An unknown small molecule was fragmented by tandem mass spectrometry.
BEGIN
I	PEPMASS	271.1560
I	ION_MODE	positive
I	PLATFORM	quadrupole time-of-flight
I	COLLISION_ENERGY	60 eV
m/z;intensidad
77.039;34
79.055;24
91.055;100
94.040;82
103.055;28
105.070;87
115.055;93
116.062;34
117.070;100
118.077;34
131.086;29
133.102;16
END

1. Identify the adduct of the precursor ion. [M+H]+
2. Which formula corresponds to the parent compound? C15H18N4O
3. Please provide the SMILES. Cc1cc(C)cc(CCNC(=O)c2nccnc2N)c1
